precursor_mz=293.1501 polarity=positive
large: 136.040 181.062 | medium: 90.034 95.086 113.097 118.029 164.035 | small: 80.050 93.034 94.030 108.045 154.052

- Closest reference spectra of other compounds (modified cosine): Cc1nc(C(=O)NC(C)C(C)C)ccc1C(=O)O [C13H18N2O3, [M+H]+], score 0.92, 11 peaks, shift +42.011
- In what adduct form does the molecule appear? [M+H]+
- Provide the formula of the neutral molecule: C15H20N2O4
- Identify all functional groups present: carboxylic acid; amide; pyridine
- Deduced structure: CCC1(NC(=O)c2ccc(C(=O)O)c(C)n2)CCOCC1
- MS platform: Bruker timsTOF Pro 2
- Which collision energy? stepped 20/40/60 eV
- CCS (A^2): 169.8
